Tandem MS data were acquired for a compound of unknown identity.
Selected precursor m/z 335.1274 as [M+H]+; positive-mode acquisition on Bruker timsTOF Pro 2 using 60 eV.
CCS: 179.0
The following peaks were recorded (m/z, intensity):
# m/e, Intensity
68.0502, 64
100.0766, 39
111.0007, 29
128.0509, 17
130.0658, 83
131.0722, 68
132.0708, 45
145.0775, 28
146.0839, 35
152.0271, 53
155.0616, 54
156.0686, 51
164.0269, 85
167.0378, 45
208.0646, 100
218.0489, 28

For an [M+H]+ ion, the uncharged species has mass 335.1274 - 1.0073 = 334.1201 Da.
Of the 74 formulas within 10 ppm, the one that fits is C16H19ClN4O2 (+1.4 ppm, RDBE 9).
Annotated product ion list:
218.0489 C11H9ClN3+, loss of C5H11NO2
208.0646 C10H11ClN3+, loss of C6H9NO2
156.0686 C10H8N2+, loss of C6H12ClN2O2
111.0007 C6H4Cl+, loss of C10H16N4O2
100.0766 C5H10NO+, loss of C11H10ClN3O
68.0502 C4H6N+, loss of C12H14ClN3O2
Here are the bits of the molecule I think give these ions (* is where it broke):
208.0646 *Nc1cc(C)n(-c2cccc(Cl)c2)n1
156.0686 *c1cccc(-n2nc(*)cc2C)c1
111.0007 *c1cccc(Cl)c1
100.0766 *C1CC(OC)CN1
Top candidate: (2R,4S)-N-[1-(3-chlorophenyl)-5-methyl-1H-pyrazol-3-yl]-4-methoxypyrrolidine-2-carboxamide, C16H19ClN4O2, SMILES COC1CNC(C(=O)Nc2cc(C)n(-c3cccc(Cl)c3)n2)C1
Record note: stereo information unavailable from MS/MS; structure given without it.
